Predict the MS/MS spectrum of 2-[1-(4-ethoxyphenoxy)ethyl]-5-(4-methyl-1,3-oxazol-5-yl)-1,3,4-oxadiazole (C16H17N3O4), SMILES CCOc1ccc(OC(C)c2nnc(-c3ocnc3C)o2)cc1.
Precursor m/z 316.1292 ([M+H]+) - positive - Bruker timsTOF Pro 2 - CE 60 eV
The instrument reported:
[mz[77.039]=8 [C6H5+] / mz[82.029]=100 [C4H4NO+] / mz[91.055]=9 [C7H7+] / mz[110.024]=61 / mz[110.037]=34 [C4H4N3O+] / mz[122.061]=6 / mz[123.043]=8 [C7H7O2+] / mz[178.062]=11 [C8H8N3O2+]]
